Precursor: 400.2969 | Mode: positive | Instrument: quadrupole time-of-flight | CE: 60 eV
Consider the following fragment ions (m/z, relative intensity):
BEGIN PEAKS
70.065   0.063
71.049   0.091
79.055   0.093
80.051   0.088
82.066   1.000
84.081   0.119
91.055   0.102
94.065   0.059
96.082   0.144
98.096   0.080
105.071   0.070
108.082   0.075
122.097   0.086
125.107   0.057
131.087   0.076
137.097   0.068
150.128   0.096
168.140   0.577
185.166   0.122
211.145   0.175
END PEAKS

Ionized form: [M+H]+. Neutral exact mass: 399.2886. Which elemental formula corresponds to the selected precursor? C24H38N3O2+. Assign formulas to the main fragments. 211.145 C11H19N2O2+; 185.166 C10H21N2O+; 168.140 C10H18NO+; 150.128 C10H16N+; 96.082 C6H10N+; 91.055 C7H7+; 84.081 C5H10N+; 82.066 C5H8N+. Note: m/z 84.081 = C5H10N+. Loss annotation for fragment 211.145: C13H19N. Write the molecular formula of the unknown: C24H37N3O2. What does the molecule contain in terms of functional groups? primary amine; urea; benzene ring; piperidine. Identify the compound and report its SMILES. CC1(C)CCC(CNC(=O)N2CCC(C3OCCCC3N)CC2)c2ccccc21. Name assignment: 4-(3-aminooxan-2-yl)-N-[(4,4-dimethyl-1,2,3,4-tetrahydronaphthalen-1-yl)methyl]piperidine-1-carboxamide.
